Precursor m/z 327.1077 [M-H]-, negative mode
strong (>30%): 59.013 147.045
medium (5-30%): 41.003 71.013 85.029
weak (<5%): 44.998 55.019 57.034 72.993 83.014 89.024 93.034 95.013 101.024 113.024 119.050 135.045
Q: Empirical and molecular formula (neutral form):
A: C15H20O8
Q: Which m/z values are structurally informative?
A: 59.013 = acetate or sugar cross-ring ion
Q: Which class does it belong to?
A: Fatty acyl glycosides
Q: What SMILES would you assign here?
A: O=C(CCOC1OC(CO)C(O)C(O)C1O)c1ccc(O)cc1
Q: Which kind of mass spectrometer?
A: Orbitrap ID-X
Q: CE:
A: NCE 60
